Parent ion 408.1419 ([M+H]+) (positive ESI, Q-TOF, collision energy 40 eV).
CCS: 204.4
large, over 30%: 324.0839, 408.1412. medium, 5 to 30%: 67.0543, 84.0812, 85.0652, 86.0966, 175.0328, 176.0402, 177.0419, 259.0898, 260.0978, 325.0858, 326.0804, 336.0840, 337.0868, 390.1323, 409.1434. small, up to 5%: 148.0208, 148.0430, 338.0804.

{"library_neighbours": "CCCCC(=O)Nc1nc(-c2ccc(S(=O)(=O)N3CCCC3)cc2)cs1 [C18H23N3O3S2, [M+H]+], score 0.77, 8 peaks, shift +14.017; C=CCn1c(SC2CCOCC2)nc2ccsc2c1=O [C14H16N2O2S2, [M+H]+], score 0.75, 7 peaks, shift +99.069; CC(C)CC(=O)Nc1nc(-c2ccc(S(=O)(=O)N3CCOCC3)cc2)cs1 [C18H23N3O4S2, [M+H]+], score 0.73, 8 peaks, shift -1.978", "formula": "C19H25N3O3S2", "fragments": "336.0840 C15H18N3O2S2+, 324.0839 C14H18N3O2S2+, 176.0402 C9H8N2S+, 175.0328 C9H7N2S+, 85.0652 C5H9O+", "diagnostic_ions": "84.0812 = tetrahydropyridinium (piperidine type)", "smiles": "O=S(=O)(c1ccc(-c2csc(NCC3CCCO3)n2)cc1)N1CCCCC1", "name": "N-[(oxolan-2-yl)methyl]-4-[4-(piperidine-1-sulfonyl)phenyl]-1,3-thiazol-2-amine"}
